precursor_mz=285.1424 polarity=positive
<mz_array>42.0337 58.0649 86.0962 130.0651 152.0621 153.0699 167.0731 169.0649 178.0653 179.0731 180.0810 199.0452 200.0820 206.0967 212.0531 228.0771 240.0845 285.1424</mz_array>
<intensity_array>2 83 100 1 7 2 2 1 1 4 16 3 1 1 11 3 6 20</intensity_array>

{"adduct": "[M+H]+", "formula": "C17H20N2S", "diagnostic_ions": "58.0649 = dimethyliminium", "class": "Phenothiazines", "name": "promazine", "smiles": "c12ccccc1N(CCCN(C)C)c1ccccc1S2", "instrument": "Orbitrap ID-X, MSn scans merged into one pseudo-MS2", "collision_energy": "merged NCE 20/30/40/60"}
